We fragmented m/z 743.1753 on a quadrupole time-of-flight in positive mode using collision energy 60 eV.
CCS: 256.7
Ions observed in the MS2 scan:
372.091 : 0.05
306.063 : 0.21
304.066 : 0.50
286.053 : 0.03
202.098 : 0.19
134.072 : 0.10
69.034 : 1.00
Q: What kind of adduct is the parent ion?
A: [2M+H]+
Q: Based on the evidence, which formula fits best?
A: C19H15ClFN3O2
Q: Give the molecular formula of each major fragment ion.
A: 372.091 C19H16ClFN3O2+, 202.098 C11H12N3O+
Q: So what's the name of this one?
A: 2-(2-chloro-6-fluorophenyl)-N-[3-(5-cyclopropyl-1,2,4-oxadiazol-3-yl)phenyl]acetamide
Q: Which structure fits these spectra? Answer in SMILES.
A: O=C(Cc1c(F)cccc1Cl)Nc1cccc(-c2noc(C3CC3)n2)c1
